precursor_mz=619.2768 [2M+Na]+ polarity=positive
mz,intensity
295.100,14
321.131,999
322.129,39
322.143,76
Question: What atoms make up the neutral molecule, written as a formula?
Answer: C16H18N4O2
Question: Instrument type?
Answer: Bruker timsTOF Pro 2
Question: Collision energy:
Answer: 20 eV
Question: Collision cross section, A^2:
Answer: 237.4
